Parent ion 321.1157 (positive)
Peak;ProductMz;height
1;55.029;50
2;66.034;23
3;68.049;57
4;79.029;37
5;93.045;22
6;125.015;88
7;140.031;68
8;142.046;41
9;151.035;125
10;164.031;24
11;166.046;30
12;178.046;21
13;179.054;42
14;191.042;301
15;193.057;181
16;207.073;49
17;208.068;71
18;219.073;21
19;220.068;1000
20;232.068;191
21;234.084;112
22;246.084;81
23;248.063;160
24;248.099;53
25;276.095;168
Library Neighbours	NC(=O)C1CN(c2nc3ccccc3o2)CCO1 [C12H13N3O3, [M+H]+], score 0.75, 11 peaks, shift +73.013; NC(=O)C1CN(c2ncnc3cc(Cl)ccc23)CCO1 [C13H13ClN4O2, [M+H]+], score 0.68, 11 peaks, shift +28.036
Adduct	[M+H]+
Formula	C15H14F2N4O2
Fragments	232.068 C12H8F2N3+; 220.068 C11H8F2N3+; 191.042 C10H5F2N2+
Rdbe	10
Smiles	NC(=O)C1CN(c2ccc(-c3c(F)cccc3F)nn2)CCO1
Instrument	Orbitrap ID-X
Collision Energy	NCE 60%
